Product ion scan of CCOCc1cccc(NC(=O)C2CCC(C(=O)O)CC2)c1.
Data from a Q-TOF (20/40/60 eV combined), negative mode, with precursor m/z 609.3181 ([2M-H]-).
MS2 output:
{150.092, 9} C9H12NO-; {153.056, 13} C8H9O3-; {260.165, 7} C16H22NO2-; {286.144, 46} C17H20NO3-; {304.156, 100} C17H22NO4-
CCS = 274.4
